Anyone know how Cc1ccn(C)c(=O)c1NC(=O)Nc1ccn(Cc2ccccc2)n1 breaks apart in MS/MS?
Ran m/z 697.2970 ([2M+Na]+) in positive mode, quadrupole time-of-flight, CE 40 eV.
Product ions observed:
<masses>360.1437 222.0651 196.0867 196.0805 187.0483 161.0698</masses>
<heights>100 8 7 2 12 72</heights>
